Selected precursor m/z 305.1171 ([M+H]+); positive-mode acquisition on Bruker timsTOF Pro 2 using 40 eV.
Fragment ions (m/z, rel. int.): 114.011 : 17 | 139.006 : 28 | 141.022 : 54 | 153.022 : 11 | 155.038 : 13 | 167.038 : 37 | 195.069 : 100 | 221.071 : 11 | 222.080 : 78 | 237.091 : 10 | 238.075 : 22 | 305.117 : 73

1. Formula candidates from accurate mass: C15H17ClN4O (+2.4 ppm), C15H25ClS2 (+4.0 ppm), C17H17FO4 (-4.2 ppm), C16H20N2S2 (+10.0 ppm); 52 CHNOPSFCl formulas within 10 ppm
2. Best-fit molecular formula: C15H17ClN4O
3. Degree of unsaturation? 9
4. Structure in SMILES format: Clc1cnccc1N1CCCC(c2noc(C3CC3)n2)C1
